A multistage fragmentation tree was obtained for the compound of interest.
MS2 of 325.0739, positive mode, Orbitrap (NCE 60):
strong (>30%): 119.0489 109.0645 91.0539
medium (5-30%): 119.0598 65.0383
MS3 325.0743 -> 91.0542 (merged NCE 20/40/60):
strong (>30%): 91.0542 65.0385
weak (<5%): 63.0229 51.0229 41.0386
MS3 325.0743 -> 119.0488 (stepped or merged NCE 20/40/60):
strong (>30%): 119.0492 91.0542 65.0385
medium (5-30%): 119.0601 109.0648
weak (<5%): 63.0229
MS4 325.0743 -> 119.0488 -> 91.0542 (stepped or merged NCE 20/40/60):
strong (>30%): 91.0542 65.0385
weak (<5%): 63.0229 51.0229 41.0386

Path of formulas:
C18H14ClN2O2+ -(C11H7ClN2O2)-> C7H7+
C18H14ClN2O2+ -(C10H7ClN2O)-> C8H7O+ -(CO)-> C7H7+
{"adduct": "[M+H]+", "formula": "C18H13ClN2O2", "smiles": "Cc1ccc(C(=O)Oc2cc(Cl)nnc2-c2ccccc2)cc1"}
